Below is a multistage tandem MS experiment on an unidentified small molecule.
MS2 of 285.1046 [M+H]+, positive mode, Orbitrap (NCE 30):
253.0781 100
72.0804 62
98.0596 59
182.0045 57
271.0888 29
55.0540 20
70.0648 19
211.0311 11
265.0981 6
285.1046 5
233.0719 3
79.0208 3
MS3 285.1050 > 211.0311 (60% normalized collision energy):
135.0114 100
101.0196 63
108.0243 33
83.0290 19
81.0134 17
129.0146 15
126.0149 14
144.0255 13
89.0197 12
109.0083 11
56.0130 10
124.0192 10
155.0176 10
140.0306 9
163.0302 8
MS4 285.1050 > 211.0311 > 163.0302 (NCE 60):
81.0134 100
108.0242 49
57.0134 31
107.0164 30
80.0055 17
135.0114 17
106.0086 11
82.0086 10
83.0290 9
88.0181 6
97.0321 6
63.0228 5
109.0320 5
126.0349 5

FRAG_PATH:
C13H15F2N2O3+ -(C4H10O)-> C9H5F2N2O2+ -(CHFO)-> C8H4FN2O+
formula: C13H14F2N2O3
smiles: COC(=O)c1c(F)ccc(NC(=O)N2CCCC2)c1F
